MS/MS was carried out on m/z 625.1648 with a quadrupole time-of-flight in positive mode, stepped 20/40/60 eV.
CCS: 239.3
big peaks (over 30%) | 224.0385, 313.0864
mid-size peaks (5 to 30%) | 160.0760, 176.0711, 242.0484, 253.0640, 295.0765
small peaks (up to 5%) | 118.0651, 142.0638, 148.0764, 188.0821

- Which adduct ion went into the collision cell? [2M+H]+
- Molecular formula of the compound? C13H16N2O5S
- Formula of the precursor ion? C26H33N4O10S2+
- Name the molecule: 3-(2-oxo-2,3,4,5-tetrahydro-1H-1-benzazepine-7-sulfonamido)propanoic acid
- Top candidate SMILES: O=C(O)CCNS(=O)(=O)c1ccc2c(c1)CCCC(=O)N2
